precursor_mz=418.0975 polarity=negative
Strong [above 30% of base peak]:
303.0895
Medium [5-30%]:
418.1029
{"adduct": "[M-H]-", "formula": "C21H17N5O3S", "fragments": "303.0895 C17H11N4O2-", "smiles": "c1(SC2CCNC2=O)nnc(-c2nn(Cc3ccccc3)c(=O)c3ccccc23)o1", "name": "2-benzyl-4-{5-[(2-oxopyrrolidin-3-yl)sulfanyl]-1,3,4-oxadiazol-2-yl}-1,2-dihydrophthalazin-1-one", "instrument": "Bruker timsTOF Pro 2", "collision_energy": "20 eV", "ccs": "202.1"}
